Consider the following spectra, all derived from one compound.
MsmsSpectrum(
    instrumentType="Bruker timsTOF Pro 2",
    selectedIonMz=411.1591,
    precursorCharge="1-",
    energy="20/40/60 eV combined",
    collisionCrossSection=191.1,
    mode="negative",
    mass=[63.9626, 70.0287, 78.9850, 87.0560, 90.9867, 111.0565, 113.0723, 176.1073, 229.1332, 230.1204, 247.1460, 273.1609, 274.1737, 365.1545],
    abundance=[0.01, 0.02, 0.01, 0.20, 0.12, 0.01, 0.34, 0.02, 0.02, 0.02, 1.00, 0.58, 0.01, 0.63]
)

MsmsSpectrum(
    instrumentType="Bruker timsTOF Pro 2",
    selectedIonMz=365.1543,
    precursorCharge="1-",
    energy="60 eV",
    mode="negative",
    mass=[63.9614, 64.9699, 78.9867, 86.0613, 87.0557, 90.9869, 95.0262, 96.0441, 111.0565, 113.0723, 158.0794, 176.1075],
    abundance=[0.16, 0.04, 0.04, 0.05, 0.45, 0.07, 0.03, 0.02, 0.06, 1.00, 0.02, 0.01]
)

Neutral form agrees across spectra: 366.1609 from 411.1591 as [M+HCOO]-, 366.1616 from 365.1543 as [M-H]-.
Q: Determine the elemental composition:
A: C18H26N2O4S
Q: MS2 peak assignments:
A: from the [M-H]- precursor, 113.0723 C5H9N2O-; 111.0565 C5H7N2O-; 90.9869 C2H3O2S-; 87.0557 C3H7N2O-; 63.9614 O2S-
Q: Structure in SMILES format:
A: Cc1cc(C)ccc1CCC(=O)NC(C)C(=O)N1CCS(=O)(=O)CC1
